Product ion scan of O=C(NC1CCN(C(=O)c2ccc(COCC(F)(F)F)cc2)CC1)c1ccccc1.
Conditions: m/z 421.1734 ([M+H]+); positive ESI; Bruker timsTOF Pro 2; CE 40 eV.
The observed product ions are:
77.038 40 C6H5+
89.039 62 C7H5+
105.034 206 C7H5O+
189.053 37 C9H8F3O+
217.048 999 C10H8F3O2+
